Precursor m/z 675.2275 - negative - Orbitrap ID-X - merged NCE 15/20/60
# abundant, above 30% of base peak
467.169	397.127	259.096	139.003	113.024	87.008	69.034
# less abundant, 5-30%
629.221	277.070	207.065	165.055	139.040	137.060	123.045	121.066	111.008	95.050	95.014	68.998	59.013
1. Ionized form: [M+HCOO]-
2. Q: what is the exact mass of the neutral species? 630.2312
3. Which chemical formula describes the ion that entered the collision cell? C33H39O15-
4. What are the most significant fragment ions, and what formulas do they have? 467.169 C26H27O8-, 397.127 C22H21O7-, 259.096 C15H15O4-, 139.003 C6H3O4-, 113.024 C5H5O3-, 111.008 C5H3O3-, 87.008 C3H3O3-, 69.034 C4H5O-
5. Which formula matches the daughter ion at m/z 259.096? C15H15O4-
6. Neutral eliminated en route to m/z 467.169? C7H12O7
7. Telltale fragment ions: 113.024 = hexuronic-acid or hexose ring fragment, 59.013 = acetate or sugar cross-ring ion
8. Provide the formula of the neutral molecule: C32H38O13
9. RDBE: 14
10. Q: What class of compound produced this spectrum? Prenol lipids / Terpene glycosides
11. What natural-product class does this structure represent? Terpenoids > Monoterpenoids > Secoiridoid monoterpenoids
12. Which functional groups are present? ester; phenol; alcohol; glycoside; benzene ring
13. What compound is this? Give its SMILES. CC=C1C(OC2OC(CO)C(O)C(O)C2O)OC=C(C(=O)OCCc2ccc(O)cc2)C1CC(=O)OCCc1ccc(O)cc1
